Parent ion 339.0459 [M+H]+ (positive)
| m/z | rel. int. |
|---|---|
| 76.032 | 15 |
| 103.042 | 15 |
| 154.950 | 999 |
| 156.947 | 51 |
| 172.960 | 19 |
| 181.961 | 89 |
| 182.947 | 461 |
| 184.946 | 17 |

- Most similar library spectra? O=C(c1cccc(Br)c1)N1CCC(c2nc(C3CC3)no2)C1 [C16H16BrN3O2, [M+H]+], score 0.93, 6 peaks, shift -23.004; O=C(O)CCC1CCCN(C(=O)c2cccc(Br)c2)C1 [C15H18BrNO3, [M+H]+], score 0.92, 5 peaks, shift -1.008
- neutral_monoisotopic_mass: 338.0378
- Elemental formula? C13H15BrN4O2
- Best-matching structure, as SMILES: C(N)(=O)CC(C)NCc1noc(-c2cccc(Br)c2)n1
- Name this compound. 3-({[5-(3-bromophenyl)-1,2,4-oxadiazol-3-yl]methyl}amino)butanamide
- Instrument: Bruker timsTOF Pro 2
- CE: 60 eV
- CCS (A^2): 177.1
